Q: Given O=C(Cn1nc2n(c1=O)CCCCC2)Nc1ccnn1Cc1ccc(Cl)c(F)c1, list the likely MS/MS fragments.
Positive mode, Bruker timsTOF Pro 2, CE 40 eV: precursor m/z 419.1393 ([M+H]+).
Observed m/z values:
**>30%** 143.006 [C7H5ClF+]	166.098
**5-30%** 96.081
**<5%** 154.098	226.055 [C10H10ClFN3+]	238.054 [C11H10ClFN3+]
Collision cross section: 200.1
